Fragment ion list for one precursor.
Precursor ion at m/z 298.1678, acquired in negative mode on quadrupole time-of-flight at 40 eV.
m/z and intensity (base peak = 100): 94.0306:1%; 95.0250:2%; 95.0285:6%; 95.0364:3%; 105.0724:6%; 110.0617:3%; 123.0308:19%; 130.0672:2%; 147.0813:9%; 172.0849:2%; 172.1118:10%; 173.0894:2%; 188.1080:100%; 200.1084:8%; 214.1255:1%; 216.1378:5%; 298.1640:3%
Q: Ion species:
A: [M-H]-
Q: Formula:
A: C16H21N5O
Q: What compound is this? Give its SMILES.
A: Cc1ccc(C2CCCN2C(=O)CCc2nn[nH]n2)cc1C
